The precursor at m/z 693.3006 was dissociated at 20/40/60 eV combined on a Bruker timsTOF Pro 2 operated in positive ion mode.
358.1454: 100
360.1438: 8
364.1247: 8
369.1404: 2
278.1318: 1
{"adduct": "[2M+Na]+", "neutral_mass": "335.1555", "formula": "C18H25NO3S", "fragments": "358.1454 C18H25NNaO3S+", "groups": "amide; sulfone; benzene ring; pyrrolidine", "smiles": "CCc1ccc(C(C)(C)C(=O)N2CC3CS(=O)(=O)CC3C2)cc1"}
